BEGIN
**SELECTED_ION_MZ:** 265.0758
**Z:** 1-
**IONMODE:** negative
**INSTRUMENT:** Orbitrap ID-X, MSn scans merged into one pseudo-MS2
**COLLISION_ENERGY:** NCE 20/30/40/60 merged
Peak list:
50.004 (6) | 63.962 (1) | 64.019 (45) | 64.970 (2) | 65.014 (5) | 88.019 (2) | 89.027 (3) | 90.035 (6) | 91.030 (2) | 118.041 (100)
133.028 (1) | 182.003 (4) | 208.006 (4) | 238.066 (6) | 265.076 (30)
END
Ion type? [M-H]-. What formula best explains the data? C11H14N4O2S. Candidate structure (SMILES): n1cc(S(=O)(=O)NC2CC2CC)c2cccnn12.
